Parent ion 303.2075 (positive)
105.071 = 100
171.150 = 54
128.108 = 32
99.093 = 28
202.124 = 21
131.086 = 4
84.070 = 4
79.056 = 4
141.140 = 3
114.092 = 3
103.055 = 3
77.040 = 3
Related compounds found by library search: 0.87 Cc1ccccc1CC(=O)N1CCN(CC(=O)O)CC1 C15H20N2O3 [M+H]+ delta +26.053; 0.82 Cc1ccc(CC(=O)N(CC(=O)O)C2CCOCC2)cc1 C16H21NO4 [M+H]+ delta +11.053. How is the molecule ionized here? [M+H]+. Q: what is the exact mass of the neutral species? 302.1994. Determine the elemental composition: C18H26N2O2. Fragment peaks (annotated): 171.150 C9H19N2O+; 128.108 C7H14NO+; 105.071 C8H9+. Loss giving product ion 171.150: C9H8O. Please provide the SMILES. C1CN(C(=O)Cc2ccc(C)cc2)CCN1CC1(C)COC1. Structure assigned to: 1-{4-[(3-methyloxetan-3-yl)methyl]piperazin-1-yl}-2-(4-methylphenyl)ethan-1-one. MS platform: Bruker timsTOF Pro 2. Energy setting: 40 eV. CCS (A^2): 174.4.
